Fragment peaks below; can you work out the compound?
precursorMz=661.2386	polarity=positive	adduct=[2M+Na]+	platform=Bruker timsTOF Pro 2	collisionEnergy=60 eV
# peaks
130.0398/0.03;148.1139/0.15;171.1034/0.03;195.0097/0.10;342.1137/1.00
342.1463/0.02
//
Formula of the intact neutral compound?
C17H21NO3S
Identify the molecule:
N-(2,5-dimethylphenyl)-N-ethyl-2-methoxybenzene-1-sulfonamide
Candidate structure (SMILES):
c1(N(CC)S(=O)(=O)c2ccccc2OC)cc(C)ccc1C
